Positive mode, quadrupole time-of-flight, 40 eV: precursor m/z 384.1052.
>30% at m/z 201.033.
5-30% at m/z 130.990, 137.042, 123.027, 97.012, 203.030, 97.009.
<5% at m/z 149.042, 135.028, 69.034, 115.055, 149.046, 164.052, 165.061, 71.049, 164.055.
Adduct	[M+H]+
Formula	C16H21N3O4S2
Fragments	137.042 C8H9S+; 130.990 C3H3N2O2S+; 123.027 C7H7S+
Groups	alcohol; sulfonamide; pyrrolidine; thiophene; pyrazole
Smiles	O=S(=O)(c1cnn(C2CCOC2)c1)N1CC(CO)C(c2ccsc2)C1
